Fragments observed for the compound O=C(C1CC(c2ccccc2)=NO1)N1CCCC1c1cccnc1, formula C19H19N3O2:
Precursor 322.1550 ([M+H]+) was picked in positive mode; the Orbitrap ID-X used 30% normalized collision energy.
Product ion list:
**Abundant [> 30 %]** 130.065 [C9H8N+]; 132.080 [C9H10N+]; 203.118 [C12H15N2O+]
**Less abundant [5–30 %]** 140.107; 146.060 [C9H8NO+]; 147.091 [C9H11N2+]; 149.107 [C9H13N2+]; 169.133; 173.071 [C10H9N2O+]; 174.054 [C10H8NO2+]; 185.070 [C11H9N2O+]; 205.097 [C11H13N2O2+]; 304.145 [C19H18N3O+]; 322.155 [C19H20N3O2+]
**Low abundance [≤ 5 %]** 117.057 [C8H7N+]
